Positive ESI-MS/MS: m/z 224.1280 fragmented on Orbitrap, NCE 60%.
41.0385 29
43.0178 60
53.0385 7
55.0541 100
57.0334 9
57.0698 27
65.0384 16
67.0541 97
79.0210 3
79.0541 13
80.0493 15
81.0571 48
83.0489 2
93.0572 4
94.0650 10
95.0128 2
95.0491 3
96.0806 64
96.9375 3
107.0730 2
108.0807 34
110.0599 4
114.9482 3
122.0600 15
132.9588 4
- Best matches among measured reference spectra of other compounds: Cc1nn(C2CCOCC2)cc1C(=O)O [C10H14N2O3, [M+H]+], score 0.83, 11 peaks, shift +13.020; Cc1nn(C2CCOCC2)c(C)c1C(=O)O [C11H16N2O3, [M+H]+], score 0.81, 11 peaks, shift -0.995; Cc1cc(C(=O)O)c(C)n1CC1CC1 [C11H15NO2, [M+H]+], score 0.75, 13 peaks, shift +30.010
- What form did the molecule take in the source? [M+H]+
- Which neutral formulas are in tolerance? C10H19F2NS (+0.4 ppm), C12H17NO3 (-0.5 ppm), C7H18ClN5O (+3.3 ppm), C6H18N5O2P (+4.1 ppm)
- Which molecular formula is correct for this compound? C12H17NO3
- Main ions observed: 96.0806 C6H10N+; 67.0541 C5H7+; 55.0541 C4H7+
- Seeing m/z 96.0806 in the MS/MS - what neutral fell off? C6H8O3
- Compound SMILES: Cc1cc(C(=O)O)c(C)n1C1CCOCC1
